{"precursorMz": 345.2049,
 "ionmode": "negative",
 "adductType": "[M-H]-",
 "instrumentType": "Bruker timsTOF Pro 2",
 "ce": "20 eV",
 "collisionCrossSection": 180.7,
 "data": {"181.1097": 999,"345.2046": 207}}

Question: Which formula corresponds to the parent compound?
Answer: C17H26N6O2
Question: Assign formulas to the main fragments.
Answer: 181.1097 C8H13N4O-
Question: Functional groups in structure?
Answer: amide; pyrazole
Question: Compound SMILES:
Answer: CCn1nc(C)c(CC(=O)N(C)CC2OCCC2c2ncn[nH]2)c1C
